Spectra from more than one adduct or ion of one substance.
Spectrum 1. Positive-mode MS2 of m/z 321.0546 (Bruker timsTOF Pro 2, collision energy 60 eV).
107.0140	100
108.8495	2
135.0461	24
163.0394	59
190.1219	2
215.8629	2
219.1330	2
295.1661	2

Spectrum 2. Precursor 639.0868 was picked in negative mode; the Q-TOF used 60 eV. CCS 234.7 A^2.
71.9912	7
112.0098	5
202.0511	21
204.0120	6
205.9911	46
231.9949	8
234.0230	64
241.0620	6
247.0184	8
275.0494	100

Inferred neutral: 320.0473 from 321.0546 as [M+H]+, 320.0470 from 639.0868 as [2M-H]-
Anyone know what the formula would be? C14H12N2O5S. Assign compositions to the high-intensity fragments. from the [M+H]+ precursor, 163.0394 C9H7O3+; 107.0140 C6H3O2+. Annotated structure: O=C(NCc1nc(C(=O)O)cs1)c1ccc2c(c1)OCCO2. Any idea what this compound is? 2-{[(2,3-dihydro-1,4-benzodioxin-6-yl)formamido]methyl}-1,3-thiazole-4-carboxylic acid.
